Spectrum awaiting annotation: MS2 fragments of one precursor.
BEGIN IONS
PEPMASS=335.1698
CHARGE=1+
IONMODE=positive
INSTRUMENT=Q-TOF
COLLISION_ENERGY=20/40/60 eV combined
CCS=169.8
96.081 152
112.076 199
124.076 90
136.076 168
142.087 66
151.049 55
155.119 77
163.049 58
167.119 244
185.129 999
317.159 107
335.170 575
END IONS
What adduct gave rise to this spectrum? [M+H]+. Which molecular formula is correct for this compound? C14H21F3N4O2. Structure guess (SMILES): CNC(=O)CC1(O)CCCN(Cc2nccn2CC(F)(F)F)C1.
